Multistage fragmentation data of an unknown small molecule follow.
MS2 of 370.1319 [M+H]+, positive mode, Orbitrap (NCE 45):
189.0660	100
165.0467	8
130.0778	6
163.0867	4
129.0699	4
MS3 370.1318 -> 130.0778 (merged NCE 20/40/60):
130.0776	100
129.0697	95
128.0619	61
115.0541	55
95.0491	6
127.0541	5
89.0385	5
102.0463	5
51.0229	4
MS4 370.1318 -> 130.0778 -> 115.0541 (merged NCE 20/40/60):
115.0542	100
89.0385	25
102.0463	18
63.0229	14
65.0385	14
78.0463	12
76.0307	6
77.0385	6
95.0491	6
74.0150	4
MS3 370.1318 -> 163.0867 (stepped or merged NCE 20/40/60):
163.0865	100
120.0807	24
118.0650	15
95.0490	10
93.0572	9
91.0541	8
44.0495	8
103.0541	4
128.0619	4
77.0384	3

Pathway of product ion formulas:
C20H21ClN3O2+ -(C10H11ClN3O2)-> C10H10+ -(CH3)-> C9H7+
C20H21ClN3O2+ -(C11H10ClNO)-> C9H11N2O+
So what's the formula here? C20H20ClN3O2. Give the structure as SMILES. O=C1NCCN1c1ccc(C(=O)N2CCCC2c2cccc(Cl)c2)cc1.
